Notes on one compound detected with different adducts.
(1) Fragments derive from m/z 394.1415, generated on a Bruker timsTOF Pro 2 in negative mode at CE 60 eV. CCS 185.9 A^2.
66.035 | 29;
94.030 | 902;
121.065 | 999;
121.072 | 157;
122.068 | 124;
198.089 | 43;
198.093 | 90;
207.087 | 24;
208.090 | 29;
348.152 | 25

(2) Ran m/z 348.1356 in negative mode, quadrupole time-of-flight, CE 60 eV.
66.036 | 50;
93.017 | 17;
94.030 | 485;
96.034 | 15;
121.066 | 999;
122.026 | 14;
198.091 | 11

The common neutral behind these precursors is 349.1433 from 394.1415 as [M+HCOO]-; 349.1429 from 348.1356 as [M-H]-.
FORMULA	C20H19N3O3
FRAGMENTS	from the [M-H]- precursor, 121.066 C8H9O-, 94.030 C5H4NO-, 66.036 C4H4N-
SMILES	Cc1ccc(Oc2cc(CNC(=O)c3cc[nH]c(=O)c3)ccn2)cc1C
NAME	N-{[2-(3,4-dimethylphenoxy)pyridin-4-yl]methyl}-2-oxo-1,2-dihydropyridine-4-carboxamide
